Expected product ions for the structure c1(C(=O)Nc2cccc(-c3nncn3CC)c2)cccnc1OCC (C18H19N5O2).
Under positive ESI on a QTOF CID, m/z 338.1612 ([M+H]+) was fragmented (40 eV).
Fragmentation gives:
strong (>30%): 122.0242 [C6H4NO2+] 161.0826 [C8H9N4+] 189.1139 [C10H13N4+]
medium (5-30%): 94.0293 [C5H4NO+] 150.0553 [C8H8NO2+] 217.1452 264.0887 [C14H10N5O+] 292.1207 [C16H14N5O+]
Ion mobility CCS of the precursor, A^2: 183.7
